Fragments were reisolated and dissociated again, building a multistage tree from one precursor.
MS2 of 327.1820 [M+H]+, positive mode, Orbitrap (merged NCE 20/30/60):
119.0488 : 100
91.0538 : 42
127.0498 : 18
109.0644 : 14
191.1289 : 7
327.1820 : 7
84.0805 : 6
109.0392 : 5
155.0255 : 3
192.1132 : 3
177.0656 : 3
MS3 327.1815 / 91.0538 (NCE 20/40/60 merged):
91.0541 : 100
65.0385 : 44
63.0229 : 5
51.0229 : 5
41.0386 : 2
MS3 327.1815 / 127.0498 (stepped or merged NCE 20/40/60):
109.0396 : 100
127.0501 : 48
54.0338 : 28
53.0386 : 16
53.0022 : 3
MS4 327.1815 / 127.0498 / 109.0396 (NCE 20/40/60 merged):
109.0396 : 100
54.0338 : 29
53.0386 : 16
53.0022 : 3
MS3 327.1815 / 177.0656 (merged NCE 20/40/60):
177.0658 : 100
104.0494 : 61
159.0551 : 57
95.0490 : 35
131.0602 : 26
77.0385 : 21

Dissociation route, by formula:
C18H23N4O2+, minus C11H16N4O2 gives C7H7+
formula	C18H22N4O2
smiles	Cc1cc(C(=O)N2CCC(NC(=O)c3ccccc3C)CC2)n[nH]1
